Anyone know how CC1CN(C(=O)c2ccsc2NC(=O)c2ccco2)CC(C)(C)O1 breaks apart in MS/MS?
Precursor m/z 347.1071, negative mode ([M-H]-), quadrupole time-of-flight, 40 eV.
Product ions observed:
67.0180 (3, C4H3O-), 95.9909 (3, C4H2NS-), 123.9862 (21, C5H2NOS-), 126.9857 (3), 158.0253 (5), 184.0797 (3, C9H14NOS-), 189.9958 (4, C9H4NO2S-), 191.0044 (11, C9H5NO2S-), 192.0129 (32, C9H6NO2S-), 205.0970 (3), 217.9919 (33, C10H4NO3S-), 219.1144 (10), 236.0025 (20), 252.0942 (76, C12H16N2O2S-), 275.0517 (3, C13H11N2O3S-), 279.0824 (7, C13H15N2O3S-), 289.0648 (7, C14H13N2O3S-), 347.1074 (100, C17H19N2O4S-)
Collision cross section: 178.2
